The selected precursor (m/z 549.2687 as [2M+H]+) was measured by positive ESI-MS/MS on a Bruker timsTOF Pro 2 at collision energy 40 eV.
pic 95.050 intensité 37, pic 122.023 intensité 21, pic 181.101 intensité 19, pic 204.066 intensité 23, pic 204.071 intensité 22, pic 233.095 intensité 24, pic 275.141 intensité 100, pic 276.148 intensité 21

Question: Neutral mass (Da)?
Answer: 274.1317
Question: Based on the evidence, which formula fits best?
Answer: C15H18N2O3
Question: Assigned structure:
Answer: Cc1ccc(CN(C(=O)c2ccc(O)nc2)C(C)C)o1
